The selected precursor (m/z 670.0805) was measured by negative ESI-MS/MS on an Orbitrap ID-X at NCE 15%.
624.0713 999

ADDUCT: [M+HCOO]-
NEUTRAL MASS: 625.0815
FORMULA: C26H17ClF9N3O3
NEUTRAL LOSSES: CH2O2 (formic acid from the adduct) to 624.0713
SMILES: O=C(CNC(=O)c1ccc(C2=NOC(c3cc(Cl)cc(C(F)(F)F)c3)(C(F)(F)F)C2)c2ccccc12)NCC(F)(F)F
NAME: Afoxolaner
